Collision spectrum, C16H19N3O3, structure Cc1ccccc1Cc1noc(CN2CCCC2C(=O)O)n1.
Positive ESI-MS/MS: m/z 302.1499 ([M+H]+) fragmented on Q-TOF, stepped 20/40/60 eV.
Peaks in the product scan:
high (30-100%): 100.0761; 128.0712 | mid (5-30%): 70.0652
Ion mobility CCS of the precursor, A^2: 166.3
